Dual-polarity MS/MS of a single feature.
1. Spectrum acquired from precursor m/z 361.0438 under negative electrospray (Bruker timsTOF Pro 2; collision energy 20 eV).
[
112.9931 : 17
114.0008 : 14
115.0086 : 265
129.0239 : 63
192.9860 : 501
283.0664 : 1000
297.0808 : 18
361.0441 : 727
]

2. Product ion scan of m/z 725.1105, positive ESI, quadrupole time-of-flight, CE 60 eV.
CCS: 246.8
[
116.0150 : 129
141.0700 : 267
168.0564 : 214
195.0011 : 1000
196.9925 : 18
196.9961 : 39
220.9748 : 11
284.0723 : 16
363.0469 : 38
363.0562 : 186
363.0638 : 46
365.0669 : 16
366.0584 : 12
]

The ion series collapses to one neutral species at 362.0511 from 361.0438 as [M-H]-, 362.0516 from 725.1105 as [2M+H]+.
Q: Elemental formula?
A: C15H14N4O3S2
Q: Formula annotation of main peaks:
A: from the [2M+H]+ precursor, 141.0700 C11H9+
Q: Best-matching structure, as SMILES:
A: CS(=O)(=O)Nc1nnc(NC(=O)Cc2ccc3ccccc3c2)s1
